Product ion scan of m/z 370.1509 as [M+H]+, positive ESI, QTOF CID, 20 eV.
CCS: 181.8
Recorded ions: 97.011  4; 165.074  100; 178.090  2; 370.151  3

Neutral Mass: 369.1432
Formula: C18H27NO3S2
Fragments: 165.074 C10H13S+, 97.011 C5H5S+
Groups: amide, sulfone, thiophene
Smiles: CC1(C)CCN(C(=O)C2(c3cccs3)CCCCC2)CCS1(=O)=O
